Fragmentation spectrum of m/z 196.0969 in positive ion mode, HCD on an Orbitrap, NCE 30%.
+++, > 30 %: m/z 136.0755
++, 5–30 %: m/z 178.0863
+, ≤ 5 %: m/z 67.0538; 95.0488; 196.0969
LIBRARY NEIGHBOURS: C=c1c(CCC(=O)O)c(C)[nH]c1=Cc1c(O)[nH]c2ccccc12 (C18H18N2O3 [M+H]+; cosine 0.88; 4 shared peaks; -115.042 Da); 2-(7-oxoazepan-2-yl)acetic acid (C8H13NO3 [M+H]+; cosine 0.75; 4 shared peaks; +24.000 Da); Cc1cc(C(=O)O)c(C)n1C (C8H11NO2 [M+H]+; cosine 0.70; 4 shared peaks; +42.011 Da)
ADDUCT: [M+H]+
CANDIDATE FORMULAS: C10H13NO3 (+0.4 ppm), C8H15F2NS (+1.5 ppm), C5H14ClN5O (+4.8 ppm)
FORMULA: C10H13NO3
NEUTRAL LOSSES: H2O (water) to 178.0863, C2H4O2 (acetic acid) to 136.0755
GROUPS: carboxylic acid
SMILES: Cc1nc2c(o1)CCCC2CC(=O)O
